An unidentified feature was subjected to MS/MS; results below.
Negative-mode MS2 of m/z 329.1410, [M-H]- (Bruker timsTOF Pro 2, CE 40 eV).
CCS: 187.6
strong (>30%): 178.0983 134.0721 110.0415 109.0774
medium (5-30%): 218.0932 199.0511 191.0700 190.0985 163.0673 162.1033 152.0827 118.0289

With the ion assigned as [M-H]-, the free molecule has mass 329.1410 + 1.0073 = 330.1483.
Formula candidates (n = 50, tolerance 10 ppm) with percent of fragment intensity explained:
C12H20ClFN8 -0.2 ppm, 100%
C10H16F2N10O +1.9 ppm, 100%
C12H22N6O3S +2.6 ppm, 98%
C17H19FN4O2 -2.8 ppm, 100%
C10H19FN10S -4.9 ppm, 100%
Explained-intensity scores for C17H19FN4O2 and C12H20ClFN8 are indistinguishable; the molecular formula is C17H19FN4O2 (-2.8 ppm, RDBE 10).
Explaining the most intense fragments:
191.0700 C9H9N3O2-, loss of C8H9FN
178.0983 C9H12N3O-, loss of C8H6FNO
163.0673 C9H8FN2-, loss of C8H10N2O2
162.1033 C9H12N3-, loss of C8H6FNO2
152.0827 C7H10N3O-, loss of C10H8FNO
134.0721 C7H8N3-, loss of C10H10FNO2
118.0289 C7H4NO-, loss of C10H14FN3O
110.0415 C6H5FN-, loss of C11H13N3O2
109.0774 C6H9N2-, loss of C11H9FN2O2
Suggested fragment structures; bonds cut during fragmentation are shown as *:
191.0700 *C(=O)C(*)NC(=O)c1cc(C(C)C)[nH]n1
178.0983 *CC(*)NC(=O)c1cc(C(C)C)[nH]n1
152.0827 *NC(=O)c1cc(C(C)C)[nH]n1
110.0415 *N(*)c1ccccc1F
Answer: C17H19FN4O2, CC(C)c1cc(C(=O)NC2CCN(c3ccccc3F)C2=O)n[nH]1
